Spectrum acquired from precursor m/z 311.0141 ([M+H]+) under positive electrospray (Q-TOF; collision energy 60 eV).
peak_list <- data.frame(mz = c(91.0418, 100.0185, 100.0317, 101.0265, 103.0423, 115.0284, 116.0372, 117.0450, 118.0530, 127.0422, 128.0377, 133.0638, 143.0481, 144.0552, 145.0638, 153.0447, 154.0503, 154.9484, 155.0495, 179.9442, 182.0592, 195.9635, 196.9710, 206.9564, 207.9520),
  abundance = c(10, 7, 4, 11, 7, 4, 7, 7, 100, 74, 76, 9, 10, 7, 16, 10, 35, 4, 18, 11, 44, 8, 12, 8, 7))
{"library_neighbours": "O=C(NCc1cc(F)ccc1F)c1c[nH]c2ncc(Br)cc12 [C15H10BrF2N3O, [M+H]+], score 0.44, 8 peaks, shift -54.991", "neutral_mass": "310.0065", "formula": "C11H11BrN4O2", "precursor_ion": "C11H12BrN4O2+", "smiles": "COCC(=O)Nc1cc(Br)ccc1-n1cncn1"}
